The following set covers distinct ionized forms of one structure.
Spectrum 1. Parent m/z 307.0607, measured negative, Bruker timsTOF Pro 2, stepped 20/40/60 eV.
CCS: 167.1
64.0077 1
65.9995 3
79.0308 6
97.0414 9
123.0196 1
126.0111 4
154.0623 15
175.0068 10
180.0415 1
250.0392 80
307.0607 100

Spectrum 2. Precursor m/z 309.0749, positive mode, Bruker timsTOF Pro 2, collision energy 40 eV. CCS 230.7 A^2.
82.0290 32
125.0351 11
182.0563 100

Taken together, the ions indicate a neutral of 308.0680 from 307.0607 as [M-H]-; 308.0676 from 309.0749 as [M+H]+.
Give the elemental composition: C13H13ClN4O3. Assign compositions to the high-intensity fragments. from the [M+H]+ precursor, 182.0563 C7H8N3O3+, 125.0351 C5H5N2O2+. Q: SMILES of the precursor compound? Cn1c(N)c(C(=O)Nc2cccc(Cl)c2)c(=O)n(C)c1=O.
